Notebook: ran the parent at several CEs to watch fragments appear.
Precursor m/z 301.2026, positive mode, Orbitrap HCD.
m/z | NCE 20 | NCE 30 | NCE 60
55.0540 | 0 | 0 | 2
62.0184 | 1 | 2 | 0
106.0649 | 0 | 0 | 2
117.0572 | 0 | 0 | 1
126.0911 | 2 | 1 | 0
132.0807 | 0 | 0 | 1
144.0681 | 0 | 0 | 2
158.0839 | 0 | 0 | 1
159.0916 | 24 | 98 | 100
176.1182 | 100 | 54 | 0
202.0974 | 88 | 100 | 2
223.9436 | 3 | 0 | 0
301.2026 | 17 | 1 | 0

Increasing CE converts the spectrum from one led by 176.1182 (C10H14N3+) to one led by 159.0916 (C10H11N2+).
Which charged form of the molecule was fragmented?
[M+H]+
Neutral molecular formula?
C17H24N4O
SMILES:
Cc1ccc2c(c1)nc(CNC(=O)NCC1CCCC1)n2C
